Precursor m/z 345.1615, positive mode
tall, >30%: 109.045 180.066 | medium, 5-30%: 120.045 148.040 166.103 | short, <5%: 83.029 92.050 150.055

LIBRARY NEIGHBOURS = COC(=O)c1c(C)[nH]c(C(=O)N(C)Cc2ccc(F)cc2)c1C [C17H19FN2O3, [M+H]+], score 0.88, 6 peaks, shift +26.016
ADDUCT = [M+H]+
FORMULA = C19H21FN2O3
FRAGMENTS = 180.066 C9H10NO3+, 166.103 C10H13FN+, 109.045 C7H6F+
DIAGNOSTIC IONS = 109.045 = fluorobenzyl
RDBE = 10
SMILES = COC(=O)c1c(C)[nH]c(C(=O)N(Cc2ccccc2F)C2CC2)c1C
NAME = methyl 5-{cyclopropyl[(2-fluorophenyl)methyl]carbamoyl}-2,4-dimethyl-1H-pyrrole-3-carboxylate
INSTRUMENT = Bruker timsTOF Pro 2
COLLISION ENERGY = 40 eV
CCS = 181.2
